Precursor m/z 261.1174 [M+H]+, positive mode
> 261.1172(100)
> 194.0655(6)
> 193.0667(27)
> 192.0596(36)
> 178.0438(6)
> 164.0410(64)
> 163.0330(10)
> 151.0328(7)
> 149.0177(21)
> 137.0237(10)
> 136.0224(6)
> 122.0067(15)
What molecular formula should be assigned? C13H16N4S. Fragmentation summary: 193.0667 C9H11N3S+; 192.0596 C9H10N3S+; 164.0410 C8H8N2S+. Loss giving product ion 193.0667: C4H6N. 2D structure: CCc1cc2c(NCC(C)(C)C#N)ncnc2s1. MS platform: Bruker timsTOF Pro 2. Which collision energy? stepped 20/40/60 eV. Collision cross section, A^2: 162.8.
